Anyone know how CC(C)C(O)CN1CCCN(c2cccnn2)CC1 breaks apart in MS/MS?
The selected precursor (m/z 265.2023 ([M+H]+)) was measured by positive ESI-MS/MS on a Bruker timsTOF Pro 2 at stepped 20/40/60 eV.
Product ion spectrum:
265.203 [404] [C14H25N4O+] 162.103 [201] [C9H12N3+] 144.139 [43] [C8H18NO+] 142.122 [21] [C8H16NO+] 136.087 [1000] [C7H10N3+] 134.072 [146] [C7H8N3+] 122.072 [69] [C6H8N3+] 108.056 [398] [C5H6N3+] 107.061 [27] [C6H7N2+] 106.040 [26] [C5H4N3+]
96.056 [31] [C4H6N3+] 95.061 [29] [C5H7N2+] 81.045 [75] [C4H5N2+] 79.029 [30] [C4H3N2+]
Ion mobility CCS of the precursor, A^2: 158.3
